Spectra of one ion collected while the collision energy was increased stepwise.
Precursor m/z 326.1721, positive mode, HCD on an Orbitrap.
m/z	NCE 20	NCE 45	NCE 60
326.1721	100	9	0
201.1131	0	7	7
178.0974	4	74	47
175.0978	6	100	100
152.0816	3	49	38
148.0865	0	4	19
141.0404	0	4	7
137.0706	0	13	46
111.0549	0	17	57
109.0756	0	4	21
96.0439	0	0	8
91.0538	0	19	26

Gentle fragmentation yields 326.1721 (C16H20N7O+) as the main ion, while stronger fragmentation makes 175.0978 (C9H11N4+) the main ion.
What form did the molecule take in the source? [M+H]+. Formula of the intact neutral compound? C16H19N7O. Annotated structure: COc1cc(N2CCN(c3ncnc4cc(C)[nH]c34)CC2)ncn1.
